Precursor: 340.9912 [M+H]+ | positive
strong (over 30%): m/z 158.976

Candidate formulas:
C14H10Cl2N2O2S (-0.2 ppm), C17H5FO5S (-0.7 ppm), C11H4F4O8 (-0.9 ppm), C7H10Cl2N8S2 (-2.3 ppm), C9H5Cl2F3N6O (-4.3 ppm); 66 CHNOPSFCl formulas within 5 ppm
What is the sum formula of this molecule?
C14H10Cl2N2O2S
Major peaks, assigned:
158.976 C7H5Cl2+
Which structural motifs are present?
carboxylic acid, benzene ring, thiophene, pyrazole, aryl chloride
Molecular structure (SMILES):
Cc1nn(Cc2ccc(Cl)cc2Cl)c2sc(C(=O)O)cc12
MS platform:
Orbitrap ID-X
CE:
NCE 30
